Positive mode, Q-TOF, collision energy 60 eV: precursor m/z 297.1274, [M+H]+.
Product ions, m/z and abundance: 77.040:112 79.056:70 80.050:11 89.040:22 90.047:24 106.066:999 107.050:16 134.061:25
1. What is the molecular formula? C14H20N2O3S
2. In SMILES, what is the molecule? CC1CCS(=O)(=O)CCN1Cc1ccc(C(N)=O)cc1
